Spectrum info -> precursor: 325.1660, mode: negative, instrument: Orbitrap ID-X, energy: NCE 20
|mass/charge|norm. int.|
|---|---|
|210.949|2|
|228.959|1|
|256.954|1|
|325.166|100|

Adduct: [M-H]-
Neutral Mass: 326.1743
Formula: C18H22N4O2
Precursor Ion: C18H21N4O2-
